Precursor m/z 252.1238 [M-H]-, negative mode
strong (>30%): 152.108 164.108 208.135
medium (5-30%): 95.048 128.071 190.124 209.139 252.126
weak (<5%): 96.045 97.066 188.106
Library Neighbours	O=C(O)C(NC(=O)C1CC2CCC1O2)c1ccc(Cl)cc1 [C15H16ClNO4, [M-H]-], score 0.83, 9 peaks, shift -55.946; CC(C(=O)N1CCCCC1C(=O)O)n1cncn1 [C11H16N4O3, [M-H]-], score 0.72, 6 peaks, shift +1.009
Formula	C13H19NO4
Rdbe	5
Groups	carboxylic acid, amide, piperidine
Smiles	O=C(O)C1CCCN(C(=O)C2CC3CCC2O3)C1
Instrument	Bruker timsTOF Pro 2
Collision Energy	40 eV
Ccs	168.7
